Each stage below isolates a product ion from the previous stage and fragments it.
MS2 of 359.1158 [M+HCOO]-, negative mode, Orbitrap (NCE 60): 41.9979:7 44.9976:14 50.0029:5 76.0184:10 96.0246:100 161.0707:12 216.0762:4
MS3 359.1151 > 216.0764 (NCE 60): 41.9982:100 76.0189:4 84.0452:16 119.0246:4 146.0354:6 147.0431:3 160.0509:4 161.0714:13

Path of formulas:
C17H16FN4O4- -(C6H6FNO2)-> C11H10N3O2-
1. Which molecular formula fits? C16H15FN4O2
2. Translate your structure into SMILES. C(NC(=O)c1cncc(F)c1)c1cncc(N2CCCC2=O)c1
